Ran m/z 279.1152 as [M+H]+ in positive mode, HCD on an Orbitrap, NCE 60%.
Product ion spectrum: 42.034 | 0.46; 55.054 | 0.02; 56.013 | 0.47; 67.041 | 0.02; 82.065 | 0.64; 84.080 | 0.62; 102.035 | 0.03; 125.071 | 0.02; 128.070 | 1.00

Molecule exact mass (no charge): 278.1078
Any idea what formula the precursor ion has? C11H17F2N2O4+
Which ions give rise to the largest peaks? 128.070 C6H10NO2+, 84.080 C5H10N+, 82.065 C5H8N+
What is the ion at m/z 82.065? C5H8N+
Fragment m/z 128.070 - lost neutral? C5H7F2NO2
Neutral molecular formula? C11H16F2N2O4
Ring/double-bond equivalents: 4
Moieties: amide, methoxy, carbamate, pyrrolidine
Which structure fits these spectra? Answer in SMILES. COC(=O)N1CCCC1C(=O)N1CC(OC(F)F)C1
